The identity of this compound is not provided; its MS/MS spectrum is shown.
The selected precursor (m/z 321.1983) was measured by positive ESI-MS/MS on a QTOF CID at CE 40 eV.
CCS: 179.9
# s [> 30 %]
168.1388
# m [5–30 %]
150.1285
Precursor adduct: [M+H]+. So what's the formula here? C18H25FN2O2. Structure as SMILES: CC(C(=O)NCc1ccc(F)cc1)N1CC2CCC(O)CC2C1.
